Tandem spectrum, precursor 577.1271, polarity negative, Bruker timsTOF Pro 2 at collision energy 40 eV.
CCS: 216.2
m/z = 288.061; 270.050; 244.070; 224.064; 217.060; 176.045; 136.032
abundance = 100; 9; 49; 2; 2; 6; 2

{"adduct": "[2M-H]-", "formula": "C11H10F3N3O3", "rdbe": "7", "groups": "carboxylic acid, amide, pyrimidine, trifluoromethyl", "smiles": "O=C(O)C1CC1C(=O)NCc1nccc(C(F)(F)F)n1"}
